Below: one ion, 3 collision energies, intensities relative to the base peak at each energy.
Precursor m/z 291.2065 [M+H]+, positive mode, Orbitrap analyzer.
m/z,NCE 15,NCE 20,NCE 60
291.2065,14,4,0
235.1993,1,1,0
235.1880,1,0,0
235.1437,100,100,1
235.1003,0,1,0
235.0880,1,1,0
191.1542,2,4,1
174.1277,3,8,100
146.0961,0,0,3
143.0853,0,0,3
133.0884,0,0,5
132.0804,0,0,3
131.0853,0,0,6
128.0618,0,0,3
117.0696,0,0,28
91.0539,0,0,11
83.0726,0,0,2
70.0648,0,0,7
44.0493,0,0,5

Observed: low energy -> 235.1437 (C13H19N2O2+) base peak; high energy -> 174.1277 (C12H16N+) base peak.
- Give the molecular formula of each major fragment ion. 235.1437 C13H19N2O2+, 174.1277 C12H16N+, 117.0696 C9H9+, 91.0539 C7H7+
- Which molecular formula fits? C17H26N2O2
- What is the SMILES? CN1CC(NC(=O)OC(C)(C)C)CC(c2ccccc2)C1
